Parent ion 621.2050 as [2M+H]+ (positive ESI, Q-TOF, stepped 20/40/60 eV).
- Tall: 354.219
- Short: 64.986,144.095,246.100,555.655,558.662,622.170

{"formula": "C14H18N2O4S", "smiles": "CS(=O)(=O)c1ccc(C(=O)NC2CCCCNC2=O)cc1", "name": "4-methanesulfonyl-N-(2-oxoazepan-3-yl)benzamide"}
